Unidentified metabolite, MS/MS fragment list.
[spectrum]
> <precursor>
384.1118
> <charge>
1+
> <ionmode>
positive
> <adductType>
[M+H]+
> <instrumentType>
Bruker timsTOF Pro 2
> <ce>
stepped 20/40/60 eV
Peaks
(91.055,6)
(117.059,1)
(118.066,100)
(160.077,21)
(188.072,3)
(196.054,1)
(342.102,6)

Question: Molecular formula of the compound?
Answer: C20H18ClN3O3
Question: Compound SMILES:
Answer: CCOc1ccc(-c2noc(C3Cc4ccccc4N3C(C)=O)n2)cc1Cl
